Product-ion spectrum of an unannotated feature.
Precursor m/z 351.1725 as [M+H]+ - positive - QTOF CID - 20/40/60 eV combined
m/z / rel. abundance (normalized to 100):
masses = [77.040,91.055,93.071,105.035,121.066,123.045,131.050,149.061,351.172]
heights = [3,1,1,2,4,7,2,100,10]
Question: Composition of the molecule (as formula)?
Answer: C18H23FN2O4
Question: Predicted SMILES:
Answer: O=C(C1CC(F)CN1Cc1ccc2c(c1)OCCO2)N1CCOCC1
